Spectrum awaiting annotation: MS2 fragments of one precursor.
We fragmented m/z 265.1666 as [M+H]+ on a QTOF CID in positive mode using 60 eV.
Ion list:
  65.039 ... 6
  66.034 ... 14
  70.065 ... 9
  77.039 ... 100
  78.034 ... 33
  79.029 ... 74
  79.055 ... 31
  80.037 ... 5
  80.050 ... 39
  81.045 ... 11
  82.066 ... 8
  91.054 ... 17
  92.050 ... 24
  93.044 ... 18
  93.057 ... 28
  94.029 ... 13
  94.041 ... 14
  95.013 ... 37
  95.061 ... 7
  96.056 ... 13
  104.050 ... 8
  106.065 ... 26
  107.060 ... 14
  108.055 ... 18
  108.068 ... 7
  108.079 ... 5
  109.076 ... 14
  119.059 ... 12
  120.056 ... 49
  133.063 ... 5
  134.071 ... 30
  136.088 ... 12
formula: C13H20N4O2
smiles: CCNC(=O)c1ccc(N2CCCOC(C)C2)nn1
